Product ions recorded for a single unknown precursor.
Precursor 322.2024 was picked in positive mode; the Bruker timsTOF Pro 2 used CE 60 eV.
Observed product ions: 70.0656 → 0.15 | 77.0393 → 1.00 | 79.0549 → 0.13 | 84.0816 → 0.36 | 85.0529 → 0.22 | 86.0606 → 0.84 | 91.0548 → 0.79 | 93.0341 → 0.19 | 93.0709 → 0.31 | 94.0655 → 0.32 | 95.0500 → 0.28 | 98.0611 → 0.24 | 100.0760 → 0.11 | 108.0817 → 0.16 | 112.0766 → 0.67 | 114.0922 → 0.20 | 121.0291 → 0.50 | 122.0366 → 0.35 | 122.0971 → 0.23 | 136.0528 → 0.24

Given [M+H]+, one obtains M = 322.2024 - 1.0073 = 321.1951 Da.
A 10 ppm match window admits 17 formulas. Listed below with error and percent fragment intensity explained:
C18H27NO4 +3.5 ppm, 100%
C16H24FN5O -4.3 ppm, 90%
C12H28N5O3P +6.7 ppm, 66%
The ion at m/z 136.0528 discriminates the candidates: C18H27NO4 gives C8H8O2+, while C16H24FN5O offers no subformula.
Formula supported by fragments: C18H27NO4, +3.5 ppm, RDBE 6.
What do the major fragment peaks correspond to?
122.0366 C7H6O2+, loss of C11H22NO2
121.0291 C7H5O2+, loss of C11H23NO2
112.0766 C6H10NO+, loss of C12H18O3
94.0655 C6H8N+, loss of C12H20O4
93.0709 C7H9+, loss of C11H19NO4
91.0548 C7H7+, loss of C11H21NO4
86.0606 C4H8NO+, loss of C14H20O3
84.0816 C5H10N+, loss of C13H18O4
77.0393 C6H5+, loss of C12H23NO4; phenyl
Possible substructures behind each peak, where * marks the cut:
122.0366 *Oc1ccccc1OC
121.0291 *Oc1ccccc1OC
112.0766 *CCN1CCOCC1*
86.0606 *C1COCCN1*
Structure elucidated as COc1ccccc1OCCN1CCOCC1C1CCCC1O; its formula is C18H27NO4.
